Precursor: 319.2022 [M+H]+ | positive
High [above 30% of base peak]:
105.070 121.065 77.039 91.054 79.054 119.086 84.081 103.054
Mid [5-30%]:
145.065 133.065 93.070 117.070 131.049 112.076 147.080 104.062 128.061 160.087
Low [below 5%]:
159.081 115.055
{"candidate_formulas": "C18H26N2O3 (+1.8 ppm), C17H31ClO3 (-3.9 ppm), C15H30N2O3S (-8.8 ppm); 17 CHNOPSFCl formulas within 10 ppm", "formula": "C18H26N2O3", "fragments": "121.065 C8H9O+; 105.070 C8H9+; 91.054 C7H7+; 79.054 C6H7+; 77.039 C6H5+", "smiles": "CC(=O)NC(C)(C)C(=O)NCc1ccc(C)cc1OCC1CC1", "name": "N-{[2-(cyclopropylmethoxy)-4-methylphenyl]methyl}-2-acetamido-2-methylpropanamide", "instrument": "Bruker timsTOF Pro 2", "collision_energy": "60 eV", "ccs": "182.8"}
